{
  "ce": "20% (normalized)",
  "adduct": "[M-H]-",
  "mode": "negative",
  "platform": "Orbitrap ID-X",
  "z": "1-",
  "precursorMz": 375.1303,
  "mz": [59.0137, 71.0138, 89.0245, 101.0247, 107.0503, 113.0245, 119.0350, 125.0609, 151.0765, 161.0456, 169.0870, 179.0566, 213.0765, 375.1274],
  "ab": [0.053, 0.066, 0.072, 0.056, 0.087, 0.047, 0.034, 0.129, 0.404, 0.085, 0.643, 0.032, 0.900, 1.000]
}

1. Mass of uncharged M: 376.1369
2. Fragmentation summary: 213.0765 C10H13O5-, 169.0870 C9H13O3-, 161.0456 C6H9O5-, 151.0765 C9H11O2-, 125.0609 C7H9O2-, 107.0503 C7H7O-, 89.0245 C3H5O3-, 71.0138 C3H3O2-
3. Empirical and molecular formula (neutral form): C16H24O10
4. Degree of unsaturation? 5
5. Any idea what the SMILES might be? CC1(O)CCC2C(C(=O)O)=COC(OC3OC(CO)C(O)C(O)C3O)C21
6. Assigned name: Mussaenosidic acid
